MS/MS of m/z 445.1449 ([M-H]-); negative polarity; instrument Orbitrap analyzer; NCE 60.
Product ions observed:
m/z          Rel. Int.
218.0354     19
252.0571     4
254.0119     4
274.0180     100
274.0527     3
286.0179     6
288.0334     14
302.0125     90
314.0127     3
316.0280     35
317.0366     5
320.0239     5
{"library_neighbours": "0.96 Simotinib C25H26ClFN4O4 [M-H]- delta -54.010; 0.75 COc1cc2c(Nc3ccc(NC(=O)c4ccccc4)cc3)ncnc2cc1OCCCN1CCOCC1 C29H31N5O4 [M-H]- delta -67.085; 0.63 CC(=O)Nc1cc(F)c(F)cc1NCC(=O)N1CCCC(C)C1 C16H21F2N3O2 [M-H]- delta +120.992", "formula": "C22H24ClFN4O3", "precursor_ion": "C22H23ClFN4O3-", "class": "Diazanaphthalenes / Benzodiazines", "name": "Gefitinib", "smiles": "COc1cc2ncnc(Nc3ccc(F)c(Cl)c3)c2cc1OCCCN1CCOCC1"}
